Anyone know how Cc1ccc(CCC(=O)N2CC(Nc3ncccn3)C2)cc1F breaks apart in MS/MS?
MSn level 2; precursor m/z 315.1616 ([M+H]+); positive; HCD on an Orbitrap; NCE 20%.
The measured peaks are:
**Intense, over 30%** 315.1617
**Moderate, 5 to 30%** 134.0712,151.0977,219.1246,247.0884
